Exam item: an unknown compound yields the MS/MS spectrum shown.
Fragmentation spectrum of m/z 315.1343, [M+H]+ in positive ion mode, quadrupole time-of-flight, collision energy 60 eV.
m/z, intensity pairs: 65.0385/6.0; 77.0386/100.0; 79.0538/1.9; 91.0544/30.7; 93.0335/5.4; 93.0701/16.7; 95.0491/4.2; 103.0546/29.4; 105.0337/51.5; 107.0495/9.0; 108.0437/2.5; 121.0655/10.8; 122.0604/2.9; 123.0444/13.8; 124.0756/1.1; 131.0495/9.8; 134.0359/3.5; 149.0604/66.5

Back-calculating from [M+H]+, 315.1343 - 1.0073 yields a neutral mass of 314.1270 Da.
Formula: C17H18N2O4, +1.2 ppm, RDBE 10 (one of 48 candidates at 10 ppm).
Peak-by-peak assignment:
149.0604 C9H9O2+, loss of C8H10N2O2
105.0337 C7H5O+, loss of C10H14N2O3
103.0546 C8H7+, loss of C9H12N2O4
91.0544 C7H7+, loss of C10H12N2O4; benzyl/tropylium
77.0386 C6H5+, loss of C11H14N2O4; phenyl
Proposed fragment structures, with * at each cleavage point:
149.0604 *Cc1cccc2c1OCCO2
105.0337 *c1ccc(OC)cc1
77.0386 *c1ccc(*)cc1
Result: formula C17H18N2O4, SMILES COc1ccc(NC(=O)NCc2cccc3c2OCCO3)cc1
